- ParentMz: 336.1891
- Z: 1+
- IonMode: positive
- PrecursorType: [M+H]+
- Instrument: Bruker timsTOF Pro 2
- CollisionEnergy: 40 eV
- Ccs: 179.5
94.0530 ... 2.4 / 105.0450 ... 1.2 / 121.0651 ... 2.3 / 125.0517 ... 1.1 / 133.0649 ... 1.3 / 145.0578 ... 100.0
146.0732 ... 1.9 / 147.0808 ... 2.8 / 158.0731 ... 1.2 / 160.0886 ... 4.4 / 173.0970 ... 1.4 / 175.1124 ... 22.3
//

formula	C18H23F2N3O
smiles	COc1ccc2c(c1)CCCC2CNCc1cnn(CC(F)F)c1
